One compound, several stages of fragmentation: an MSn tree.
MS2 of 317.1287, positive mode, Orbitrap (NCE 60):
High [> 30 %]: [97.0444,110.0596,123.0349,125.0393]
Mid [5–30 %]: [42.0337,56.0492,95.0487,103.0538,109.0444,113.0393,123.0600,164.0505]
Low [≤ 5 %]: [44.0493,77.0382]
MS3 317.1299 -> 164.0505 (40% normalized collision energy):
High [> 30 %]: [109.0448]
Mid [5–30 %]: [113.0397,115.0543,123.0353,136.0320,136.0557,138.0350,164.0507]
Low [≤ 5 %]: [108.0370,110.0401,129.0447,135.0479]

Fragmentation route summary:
C17H18FN2O3+ -(C8H11NO2)-> C9H7FNO+
adduct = [M+H]+
formula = C17H17FN2O3
smiles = Cc1cc(OC2CN(C(=O)COc3ccc(F)cc3)C2)ccn1
